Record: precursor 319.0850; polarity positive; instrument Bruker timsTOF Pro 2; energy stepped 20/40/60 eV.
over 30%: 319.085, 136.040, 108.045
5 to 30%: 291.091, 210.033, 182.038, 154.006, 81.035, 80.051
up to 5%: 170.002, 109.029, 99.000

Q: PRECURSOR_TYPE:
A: [M+H]+
Q: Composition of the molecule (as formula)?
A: C16H15ClN2O3
Q: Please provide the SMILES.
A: C(=O)(c1ocnc1C1CC1)N1CC(C)Oc2c(Cl)cccc21
